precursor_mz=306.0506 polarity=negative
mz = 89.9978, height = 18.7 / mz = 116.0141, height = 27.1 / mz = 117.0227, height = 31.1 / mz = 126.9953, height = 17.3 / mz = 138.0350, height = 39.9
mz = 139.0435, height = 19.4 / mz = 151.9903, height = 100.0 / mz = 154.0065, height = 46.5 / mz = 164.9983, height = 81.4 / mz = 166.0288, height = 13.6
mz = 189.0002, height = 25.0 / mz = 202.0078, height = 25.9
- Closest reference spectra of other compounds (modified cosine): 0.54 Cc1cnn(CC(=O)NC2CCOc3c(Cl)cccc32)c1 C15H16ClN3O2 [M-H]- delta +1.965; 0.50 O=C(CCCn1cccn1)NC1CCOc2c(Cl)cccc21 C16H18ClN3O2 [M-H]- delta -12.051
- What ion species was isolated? [M-H]-
- From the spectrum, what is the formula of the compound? C13H13ClF3NO2
- Parent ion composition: C13H12ClF3NO2-
- Hydrogen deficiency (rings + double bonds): 6
- Identify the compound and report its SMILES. COc1cc(Cl)ccc1CNC(=O)C1CC1C(F)(F)F
- So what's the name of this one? rac-(1R,2R)-N-[(4-chloro-2-methoxyphenyl)methyl]-2-(trifluoromethyl)cyclopropane-1-carboxamide
- Which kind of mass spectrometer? Bruker timsTOF Pro 2
- CE: 60 eV
- CCS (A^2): 166.3
